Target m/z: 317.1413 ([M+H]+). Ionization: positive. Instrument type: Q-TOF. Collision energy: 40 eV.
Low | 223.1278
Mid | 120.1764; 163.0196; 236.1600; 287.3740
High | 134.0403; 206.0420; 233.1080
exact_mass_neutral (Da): 316.1336
Precursor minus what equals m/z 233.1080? C3H4N2O
Which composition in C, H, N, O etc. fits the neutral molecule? C16H17FN4O2
Proposed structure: Cc1noc(C2C(C)OCCN2Cc2ccc(F)c(C#N)c2)n1
Which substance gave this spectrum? 2-fluoro-5-{[(2R,3S)-2-methyl-3-(3-methyl-1,2,4-oxadiazol-5-yl)morpholin-4-yl]methyl}benzonitrile
